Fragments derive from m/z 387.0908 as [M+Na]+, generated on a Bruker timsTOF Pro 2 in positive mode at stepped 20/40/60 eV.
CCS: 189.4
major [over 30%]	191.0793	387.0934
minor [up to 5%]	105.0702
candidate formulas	C13H24ClF3N2S2 (-1.6 ppm), C14H11F3N8O (+2.2 ppm), C16H20N4O2S2 (-3.3 ppm), C12H19F3O9 (+9.5 ppm); 129 CHNOPSFCl formulas within 10 ppm
formula	C16H20N4O2S2
smiles	Cc1sc2ncnc(SCCC(=O)NC3CCCNC3=O)c2c1C
